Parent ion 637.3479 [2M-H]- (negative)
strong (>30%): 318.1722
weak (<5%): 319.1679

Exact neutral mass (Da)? 319.1784. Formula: C18H25NO4. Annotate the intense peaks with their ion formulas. 318.1722 C18H24NO4-. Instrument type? Bruker timsTOF Pro 2. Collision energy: 20 eV. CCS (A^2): 255.1.
